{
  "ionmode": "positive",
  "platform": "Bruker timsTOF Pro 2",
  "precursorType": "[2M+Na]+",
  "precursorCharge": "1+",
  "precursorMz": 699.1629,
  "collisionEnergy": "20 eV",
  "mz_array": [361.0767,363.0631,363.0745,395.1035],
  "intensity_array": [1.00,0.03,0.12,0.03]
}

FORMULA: C14H18N4O2S2
RDBE: 8
